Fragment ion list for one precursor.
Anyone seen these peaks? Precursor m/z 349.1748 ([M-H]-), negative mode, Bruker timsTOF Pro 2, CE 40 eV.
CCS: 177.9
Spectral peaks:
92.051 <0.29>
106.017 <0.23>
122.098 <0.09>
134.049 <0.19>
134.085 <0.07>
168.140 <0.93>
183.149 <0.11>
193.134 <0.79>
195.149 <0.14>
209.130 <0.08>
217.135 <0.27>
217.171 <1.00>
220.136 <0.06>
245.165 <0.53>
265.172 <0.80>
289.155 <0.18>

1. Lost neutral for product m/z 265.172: CH2F2O2
2. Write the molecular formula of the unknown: C16H25F3N2O3
3. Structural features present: carboxylic acid, amide, tertiary amine, pyrrolidine, trifluoromethyl
4. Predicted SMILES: O=C(CN1CC(C(=O)O)C(C(F)(F)F)C1)NCCC1CCCCC1
